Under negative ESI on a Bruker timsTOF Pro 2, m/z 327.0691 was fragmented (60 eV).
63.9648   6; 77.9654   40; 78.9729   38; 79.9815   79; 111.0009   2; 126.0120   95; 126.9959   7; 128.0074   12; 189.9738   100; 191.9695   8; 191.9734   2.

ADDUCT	[M-H]-
CANDIDATE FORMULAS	C13H17ClN4O2S (+0.9 ppm), C11H10F6N4O (+1.5 ppm), C15H18Cl2N2O2 (+5.6 ppm); 90 CHNOPSFCl formulas within 10 ppm
FORMULA	C13H17ClN4O2S
FRAGMENTS	189.9738 C6H5ClNO2S-, 79.9815 H2NO2S-, 77.9654 NO2S-
SMILES	O=S(=O)(NC(c1nnc(C)[nH]1)C(C)C)c1ccc(Cl)cc1
